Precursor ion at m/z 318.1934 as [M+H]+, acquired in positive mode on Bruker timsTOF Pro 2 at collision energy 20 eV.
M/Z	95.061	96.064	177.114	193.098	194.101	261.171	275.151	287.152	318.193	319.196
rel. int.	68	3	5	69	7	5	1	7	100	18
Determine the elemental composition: C16H23N5O2. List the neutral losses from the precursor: CH5N (methylamine) to 287.152. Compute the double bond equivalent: 8. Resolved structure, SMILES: n1(C)ccnc1C1OCCCC1C(=O)N(C)Cc1cnn(C)c1. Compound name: (2R,3R)-N-methyl-2-(1-methyl-1H-imidazol-2-yl)-N-[(1-methyl-1H-pyrazol-4-yl)methyl]oxane-3-carboxamide.
